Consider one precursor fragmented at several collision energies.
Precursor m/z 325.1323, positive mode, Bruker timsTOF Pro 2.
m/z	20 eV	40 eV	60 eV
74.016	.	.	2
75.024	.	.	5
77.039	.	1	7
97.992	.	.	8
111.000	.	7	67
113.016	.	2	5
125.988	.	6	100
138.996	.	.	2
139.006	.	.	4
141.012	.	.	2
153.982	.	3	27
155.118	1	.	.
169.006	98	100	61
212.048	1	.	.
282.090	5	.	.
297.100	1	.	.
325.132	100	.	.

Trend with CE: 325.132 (C16H22ClN2O3+) dominant early, 125.988 (C6H3ClO+) dominant late.
Adduct: [M+H]+
Formula: C16H21ClN2O3
Smiles: COc1ccc(Cl)cc1C(=O)N1CCN(C2CCOC2)CC1
